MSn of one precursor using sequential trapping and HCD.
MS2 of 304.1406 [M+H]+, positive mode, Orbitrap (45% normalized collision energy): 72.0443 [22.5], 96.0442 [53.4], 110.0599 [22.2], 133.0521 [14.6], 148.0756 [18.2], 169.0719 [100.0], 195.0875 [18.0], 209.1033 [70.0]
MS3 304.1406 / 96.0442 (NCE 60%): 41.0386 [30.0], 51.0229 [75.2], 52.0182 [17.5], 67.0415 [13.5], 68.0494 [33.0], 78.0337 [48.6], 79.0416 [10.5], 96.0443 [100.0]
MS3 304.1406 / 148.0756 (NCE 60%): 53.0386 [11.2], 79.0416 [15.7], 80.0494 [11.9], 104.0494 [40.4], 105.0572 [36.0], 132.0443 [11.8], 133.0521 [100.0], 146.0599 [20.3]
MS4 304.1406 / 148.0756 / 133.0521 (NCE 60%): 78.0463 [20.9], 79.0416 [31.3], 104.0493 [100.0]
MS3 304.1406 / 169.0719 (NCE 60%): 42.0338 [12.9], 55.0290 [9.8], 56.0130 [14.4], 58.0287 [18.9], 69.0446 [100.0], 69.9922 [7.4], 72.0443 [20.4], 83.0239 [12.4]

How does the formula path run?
C14H18N5O3+, minus C9H12N4O2 gives C5H6NO+
C14H18N5O3+, minus C5H8N4O2 gives C9H10NO+, minus CH3 gives C8H7NO+
C14H18N5O3+, minus C8H9NO gives C6H9N4O2+
FORMULA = C14H17N5O3
SMILES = C1C(COc2cccnc2)CN1c1nc(OC)nc(OC)n1
